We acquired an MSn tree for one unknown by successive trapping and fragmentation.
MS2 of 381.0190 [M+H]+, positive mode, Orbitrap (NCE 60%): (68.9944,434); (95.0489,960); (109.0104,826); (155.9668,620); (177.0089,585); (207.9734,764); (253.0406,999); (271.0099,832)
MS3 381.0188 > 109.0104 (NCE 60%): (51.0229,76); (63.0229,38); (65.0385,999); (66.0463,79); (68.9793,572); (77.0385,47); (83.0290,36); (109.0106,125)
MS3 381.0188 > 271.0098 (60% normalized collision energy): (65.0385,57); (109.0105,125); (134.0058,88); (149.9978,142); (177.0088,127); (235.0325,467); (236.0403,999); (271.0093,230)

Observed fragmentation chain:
C16H9ClF3N4S+ -(C10H4ClF3N4)-> C6H5S+
Q: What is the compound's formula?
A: C16H8ClF3N4S
Q: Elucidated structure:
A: FC(F)(F)c1nnc2c(Sc3ccccc3)nc3ccc(Cl)cc3n12
